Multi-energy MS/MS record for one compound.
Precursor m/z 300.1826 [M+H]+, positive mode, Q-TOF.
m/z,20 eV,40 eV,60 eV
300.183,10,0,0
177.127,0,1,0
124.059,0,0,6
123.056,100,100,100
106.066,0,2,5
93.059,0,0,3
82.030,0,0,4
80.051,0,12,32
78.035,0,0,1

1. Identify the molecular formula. C16H21N5O
2. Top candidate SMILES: Cc1nn(C)cc1C(=O)N1CCN(Cc2ccncc2)CC1
